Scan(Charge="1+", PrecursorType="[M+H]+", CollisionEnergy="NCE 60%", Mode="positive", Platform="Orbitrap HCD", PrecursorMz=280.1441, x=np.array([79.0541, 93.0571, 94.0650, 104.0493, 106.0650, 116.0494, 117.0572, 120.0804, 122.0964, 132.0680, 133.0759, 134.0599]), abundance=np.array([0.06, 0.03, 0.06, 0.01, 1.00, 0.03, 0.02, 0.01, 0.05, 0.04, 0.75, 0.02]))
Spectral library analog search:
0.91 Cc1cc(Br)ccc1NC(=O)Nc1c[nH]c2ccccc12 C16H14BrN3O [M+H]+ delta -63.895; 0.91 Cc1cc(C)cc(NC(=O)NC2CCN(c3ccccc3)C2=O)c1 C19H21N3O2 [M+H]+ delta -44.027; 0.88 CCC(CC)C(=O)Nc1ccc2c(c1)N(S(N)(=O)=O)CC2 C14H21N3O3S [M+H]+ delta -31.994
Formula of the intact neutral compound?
C17H17N3O
In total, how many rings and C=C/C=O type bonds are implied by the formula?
11
Report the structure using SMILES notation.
CCc1ccc(NC(=O)Nc2c[nH]c3ccccc23)cc1
